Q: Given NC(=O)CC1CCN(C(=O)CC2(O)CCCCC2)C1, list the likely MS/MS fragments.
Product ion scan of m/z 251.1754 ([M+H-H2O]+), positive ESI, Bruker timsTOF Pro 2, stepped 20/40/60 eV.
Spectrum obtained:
Weak [≤ 5 %] | 69.0336 [C4H5O+],69.0697 [C5H9+],70.0654 [C4H8N+],93.0699 [C7H9+],95.0490 [C6H7O+],138.0555 [C7H8NO2+]
Medium [5–30 %] | 67.0545 [C5H7+],68.0495 [C4H6N+],79.0541 [C6H7+],81.0701 [C6H9+],123.0805 [C8H11O+]
Strong [> 30 %] | 95.0859 [C7H11+],112.0761 [C6H10NO+],129.1027 [C6H13N2O+],155.0821 [C7H11N2O2+],251.1757 [C14H23N2O2+]
CCS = 158.2
